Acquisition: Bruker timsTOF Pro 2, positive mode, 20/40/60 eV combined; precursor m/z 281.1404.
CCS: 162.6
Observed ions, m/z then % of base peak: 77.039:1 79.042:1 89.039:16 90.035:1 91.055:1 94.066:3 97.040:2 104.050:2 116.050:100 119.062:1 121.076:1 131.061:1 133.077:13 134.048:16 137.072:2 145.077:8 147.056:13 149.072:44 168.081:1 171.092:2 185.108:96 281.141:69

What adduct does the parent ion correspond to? [M+H]+. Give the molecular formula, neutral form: C16H16N4O. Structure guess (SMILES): C1CC(c2ccc(O)nn2)N(Cc2ccccc2C#N)C1. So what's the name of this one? 2-{[2-(6-hydroxypyridazin-3-yl)pyrrolidin-1-yl]methyl}benzonitrile.
